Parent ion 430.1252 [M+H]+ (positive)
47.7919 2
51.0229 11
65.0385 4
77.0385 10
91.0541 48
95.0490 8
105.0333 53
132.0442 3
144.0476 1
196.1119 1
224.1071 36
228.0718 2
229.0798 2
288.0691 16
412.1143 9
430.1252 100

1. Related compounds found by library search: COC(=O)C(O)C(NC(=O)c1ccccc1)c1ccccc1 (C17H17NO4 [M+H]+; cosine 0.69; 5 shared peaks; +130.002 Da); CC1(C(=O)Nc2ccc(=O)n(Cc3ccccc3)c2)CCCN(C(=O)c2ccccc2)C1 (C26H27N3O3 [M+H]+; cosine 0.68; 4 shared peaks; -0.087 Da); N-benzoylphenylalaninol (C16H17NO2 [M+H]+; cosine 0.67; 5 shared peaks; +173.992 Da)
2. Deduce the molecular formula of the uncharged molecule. C21H23N3O3S2
3. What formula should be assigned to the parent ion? C21H24N3O3S2+
4. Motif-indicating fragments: 105.0333 = benzoyl; 91.0541 = benzyl/tropylium; 77.0385 = phenyl
5. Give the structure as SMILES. n1c(C(C)C)csc1NC(=O)c1ccc(S(=O)(=O)N(C)Cc2ccccc2)cc1
6. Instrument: Orbitrap ID-X, MSn scans merged into one pseudo-MS2
7. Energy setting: merged NCE 15/20/40/45/60
